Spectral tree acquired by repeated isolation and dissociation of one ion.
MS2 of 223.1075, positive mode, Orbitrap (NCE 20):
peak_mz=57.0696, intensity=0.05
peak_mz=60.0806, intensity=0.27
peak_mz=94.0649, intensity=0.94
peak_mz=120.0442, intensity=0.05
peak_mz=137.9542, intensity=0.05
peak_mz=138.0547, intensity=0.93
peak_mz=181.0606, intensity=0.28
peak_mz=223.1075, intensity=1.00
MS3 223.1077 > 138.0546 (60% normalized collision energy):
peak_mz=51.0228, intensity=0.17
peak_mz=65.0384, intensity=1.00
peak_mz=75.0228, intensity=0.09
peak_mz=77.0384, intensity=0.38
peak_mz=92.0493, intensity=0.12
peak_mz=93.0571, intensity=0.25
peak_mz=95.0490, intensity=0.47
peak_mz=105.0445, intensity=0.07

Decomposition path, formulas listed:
C11H15N2O3+ -(C4H7NO)-> C7H8NO2+
{"adduct": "[M+H]+", "formula": "C11H14N2O3", "smiles": "O=C(Nc1ccc(C(=O)O)cc1)NC(C)C"}
